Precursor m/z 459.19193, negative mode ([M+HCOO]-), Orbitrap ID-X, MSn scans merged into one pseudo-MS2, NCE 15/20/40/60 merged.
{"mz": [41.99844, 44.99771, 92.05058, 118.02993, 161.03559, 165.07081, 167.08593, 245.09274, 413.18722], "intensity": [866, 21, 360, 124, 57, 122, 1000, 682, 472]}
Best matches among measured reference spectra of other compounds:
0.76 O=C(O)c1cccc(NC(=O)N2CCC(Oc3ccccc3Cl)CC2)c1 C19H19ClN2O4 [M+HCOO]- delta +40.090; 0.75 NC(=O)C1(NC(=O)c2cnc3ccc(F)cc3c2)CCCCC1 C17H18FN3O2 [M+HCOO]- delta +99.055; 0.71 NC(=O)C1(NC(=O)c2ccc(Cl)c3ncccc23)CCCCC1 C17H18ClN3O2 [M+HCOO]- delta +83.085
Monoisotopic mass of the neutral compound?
414.1943
Possible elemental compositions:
C26H26N2O3 (-1.5 ppm), C11H24F6N8O2 (+2.6 ppm), C19H31FN4OS2 (+3.4 ppm), C17H35ClN2O5S (-4.3 ppm); 59 CHNOPSFCl formulas within 5 ppm
Candidate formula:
C26H26N2O3
Hallmark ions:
41.99844 = cyanate
Which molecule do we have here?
3-[(diphenylacetyl)amino]-N-(tetrahydro-2-furanylmethyl)benzamide
What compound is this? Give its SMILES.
O=C(NCC1CCCO1)c1cccc(NC(=O)C(c2ccccc2)c2ccccc2)c1
